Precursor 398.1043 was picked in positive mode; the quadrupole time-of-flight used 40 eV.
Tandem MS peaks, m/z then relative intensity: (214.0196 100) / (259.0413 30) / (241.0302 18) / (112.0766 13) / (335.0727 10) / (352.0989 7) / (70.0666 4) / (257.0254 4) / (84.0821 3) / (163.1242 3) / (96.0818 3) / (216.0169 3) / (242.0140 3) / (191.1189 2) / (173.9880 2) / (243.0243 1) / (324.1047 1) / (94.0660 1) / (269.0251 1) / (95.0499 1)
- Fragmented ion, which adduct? [M+H]+
- Parent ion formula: C18H22Cl2N3O3+
- Formula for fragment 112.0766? C6H10NO+
- Substructure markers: 84.0821 = tetrahydropyridinium (piperidine type)
- Which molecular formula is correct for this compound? C18H21Cl2N3O3
- Any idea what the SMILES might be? O=C1CCCCC(C(=O)NC2CCCN(c3ccc(Cl)cc3Cl)C2=O)N1
